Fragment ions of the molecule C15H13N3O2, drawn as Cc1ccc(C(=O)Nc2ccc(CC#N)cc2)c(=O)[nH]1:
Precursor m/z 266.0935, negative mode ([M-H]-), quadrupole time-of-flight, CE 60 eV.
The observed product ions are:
# intense, >30%
108.0455 [C6H6NO-]
# moderate, 5-30%
133.0410 [C7H5N2O-]	90.0348 [C6H4N-]	66.0352 [C4H4N-]	134.0601 [C8H8NO-]
# faint, <5%
157.0419 [C9H5N2O-]	94.0303 [C5H4NO-]	144.0441 [C9H6NO-]	141.0442 [C9H5N2-]	198.0530	116.0522 [C8H6N-]	104.0495 [C7H6N-]
Collision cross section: 164.3
